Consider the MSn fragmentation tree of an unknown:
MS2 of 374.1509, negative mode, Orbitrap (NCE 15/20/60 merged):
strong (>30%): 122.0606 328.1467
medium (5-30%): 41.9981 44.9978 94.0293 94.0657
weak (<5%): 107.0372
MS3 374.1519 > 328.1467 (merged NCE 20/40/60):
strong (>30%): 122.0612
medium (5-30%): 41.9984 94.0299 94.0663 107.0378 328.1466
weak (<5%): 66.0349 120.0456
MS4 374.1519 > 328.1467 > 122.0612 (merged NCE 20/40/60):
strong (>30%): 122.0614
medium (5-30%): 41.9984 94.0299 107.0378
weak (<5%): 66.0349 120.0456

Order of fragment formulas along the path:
C19H21FN3O4- -(CH2O2)-> C18H19FN3O2- -(C11H11FN2O)-> C7H8NO-
adduct: [M+HCOO]-
formula: C18H20FN3O2
smiles: CCc1cc(C(=O)NC2CCN(c3ccccc3F)C2)cc(=O)[nH]1
